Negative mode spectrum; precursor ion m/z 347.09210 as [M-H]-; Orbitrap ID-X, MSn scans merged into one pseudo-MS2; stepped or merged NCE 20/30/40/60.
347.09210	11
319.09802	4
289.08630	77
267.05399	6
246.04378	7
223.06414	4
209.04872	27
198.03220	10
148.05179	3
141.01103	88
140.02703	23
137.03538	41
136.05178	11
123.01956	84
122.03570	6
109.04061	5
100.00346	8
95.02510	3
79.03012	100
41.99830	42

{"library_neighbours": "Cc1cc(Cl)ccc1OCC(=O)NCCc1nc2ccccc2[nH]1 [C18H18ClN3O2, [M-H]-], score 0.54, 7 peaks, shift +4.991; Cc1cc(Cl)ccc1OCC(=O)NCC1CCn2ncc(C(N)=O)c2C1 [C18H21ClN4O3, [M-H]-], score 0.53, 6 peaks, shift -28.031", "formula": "C16H17ClN4O3", "diagnostic_ions": "41.99830 = cyanate", "groups": "amide, benzene ring, aryl chloride", "smiles": "Cc1cc(OCC(=O)NCCNC(=O)c2cnccn2)ccc1Cl", "name": "N-(2-{[(4-chloro-3-methylphenoxy)acetyl]amino}ethyl)pyrazine-2-carboxamide"}
